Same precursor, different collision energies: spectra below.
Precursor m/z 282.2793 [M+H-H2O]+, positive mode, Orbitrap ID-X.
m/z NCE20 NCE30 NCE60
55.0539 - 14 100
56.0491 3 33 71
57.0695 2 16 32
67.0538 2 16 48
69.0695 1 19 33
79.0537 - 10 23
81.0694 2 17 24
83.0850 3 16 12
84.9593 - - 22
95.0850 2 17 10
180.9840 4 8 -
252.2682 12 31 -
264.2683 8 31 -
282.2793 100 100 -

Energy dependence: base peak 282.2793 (C18H36NO+) at low CE -> 55.0539 (C4H7+) at high CE.
{"formula": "C18H37NO2", "class": "Organic nitrogen compounds > Organonitrogen compounds > Amines", "np_class": "Fatty acids / Sphingolipids", "smiles": "CCCCCCCCCCCCCC=CC(O)C(N)CO", "name": "sphingosine"}
